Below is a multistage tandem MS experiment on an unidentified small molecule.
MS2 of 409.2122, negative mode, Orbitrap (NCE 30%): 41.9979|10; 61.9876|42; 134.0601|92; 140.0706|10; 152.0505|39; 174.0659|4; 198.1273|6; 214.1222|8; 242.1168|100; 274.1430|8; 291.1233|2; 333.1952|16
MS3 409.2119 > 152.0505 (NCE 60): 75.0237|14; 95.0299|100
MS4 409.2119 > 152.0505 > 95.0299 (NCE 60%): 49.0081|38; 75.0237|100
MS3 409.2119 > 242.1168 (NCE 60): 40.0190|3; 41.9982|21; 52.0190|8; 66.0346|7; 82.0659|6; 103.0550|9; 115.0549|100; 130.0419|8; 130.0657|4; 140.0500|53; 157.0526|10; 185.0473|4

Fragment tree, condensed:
C24H29N2O4- -(C13H23NO4)-> C11H6N-
C24H29N2O4- -(C9H13NO2)-> C15H16NO2-
Q: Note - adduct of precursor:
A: [M-H]-
Q: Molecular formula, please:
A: C24H30N2O4
Q: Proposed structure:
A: COC(=O)C(CC(C)C)NC(=O)C(Cc1ccccc1)NC(=O)c1ccc(C)cc1
